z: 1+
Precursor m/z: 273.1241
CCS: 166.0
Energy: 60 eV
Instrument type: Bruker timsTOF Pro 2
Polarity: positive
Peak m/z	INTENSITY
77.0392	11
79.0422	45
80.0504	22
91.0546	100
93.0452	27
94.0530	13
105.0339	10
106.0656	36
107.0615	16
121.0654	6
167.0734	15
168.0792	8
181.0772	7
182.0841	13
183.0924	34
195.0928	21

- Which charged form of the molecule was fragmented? [M+H]+
- MolecularFormula: C15H16N2O3
- Any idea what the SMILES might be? COC(C(=O)Nc1cnccc1CO)c1ccccc1
